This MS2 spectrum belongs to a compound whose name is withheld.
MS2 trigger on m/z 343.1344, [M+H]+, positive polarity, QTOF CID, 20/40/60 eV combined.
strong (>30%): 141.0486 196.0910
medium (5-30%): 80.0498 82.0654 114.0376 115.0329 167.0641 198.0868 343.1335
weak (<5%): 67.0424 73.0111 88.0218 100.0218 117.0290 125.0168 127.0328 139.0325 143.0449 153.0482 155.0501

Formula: C16H18N6OS
Smiles: Cc1csc(N2CCN(Cc3nc(-c4ccccn4)no3)CC2)n1
